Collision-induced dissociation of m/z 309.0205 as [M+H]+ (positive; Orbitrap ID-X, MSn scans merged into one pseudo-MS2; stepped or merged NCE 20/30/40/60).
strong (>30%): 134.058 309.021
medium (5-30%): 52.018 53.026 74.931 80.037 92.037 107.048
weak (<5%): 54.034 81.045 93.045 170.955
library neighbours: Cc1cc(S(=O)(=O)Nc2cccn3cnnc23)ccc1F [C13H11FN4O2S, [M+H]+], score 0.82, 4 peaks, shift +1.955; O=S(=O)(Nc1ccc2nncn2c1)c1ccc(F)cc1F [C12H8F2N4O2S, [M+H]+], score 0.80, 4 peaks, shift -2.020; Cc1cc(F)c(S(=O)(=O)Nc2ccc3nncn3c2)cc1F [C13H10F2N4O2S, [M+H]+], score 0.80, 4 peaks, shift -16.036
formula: C12H9ClN4O2S
smiles: O=S(=O)(Nc1cccn2ncnc12)c1ccccc1Cl
